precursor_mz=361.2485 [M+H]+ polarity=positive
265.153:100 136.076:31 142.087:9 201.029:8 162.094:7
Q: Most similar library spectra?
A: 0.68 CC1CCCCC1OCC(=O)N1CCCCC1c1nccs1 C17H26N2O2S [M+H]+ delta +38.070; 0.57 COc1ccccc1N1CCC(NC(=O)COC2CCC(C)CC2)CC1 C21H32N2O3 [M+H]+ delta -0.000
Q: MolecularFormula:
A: C21H32N2O3
Q: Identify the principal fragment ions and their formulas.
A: 142.087 C7H12NO2+, 136.076 C8H10NO+
Q: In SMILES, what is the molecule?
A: Cc1cccc(CC(=O)N2CC(C)C(C)(CNC(=O)OC(C)(C)C)C2)c1
Q: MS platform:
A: Bruker timsTOF Pro 2
Q: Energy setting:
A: 40 eV
Q: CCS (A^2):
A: 282.9
